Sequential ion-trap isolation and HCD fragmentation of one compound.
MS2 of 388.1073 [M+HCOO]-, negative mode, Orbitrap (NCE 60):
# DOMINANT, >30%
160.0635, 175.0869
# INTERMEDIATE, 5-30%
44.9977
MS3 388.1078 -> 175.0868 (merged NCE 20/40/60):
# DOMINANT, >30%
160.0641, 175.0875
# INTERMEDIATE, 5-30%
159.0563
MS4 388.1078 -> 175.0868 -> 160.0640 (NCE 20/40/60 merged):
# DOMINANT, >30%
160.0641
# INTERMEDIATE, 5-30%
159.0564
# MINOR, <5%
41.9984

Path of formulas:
C19H19ClN3O4- -(C9H8ClNO3)-> C10H11N2O- -(CH3)-> C9H8N2O-
1. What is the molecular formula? C18H18ClN3O2
2. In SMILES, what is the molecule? CN1C(=O)CCc2cc(NC(=O)NCc3ccc(Cl)cc3)ccc21
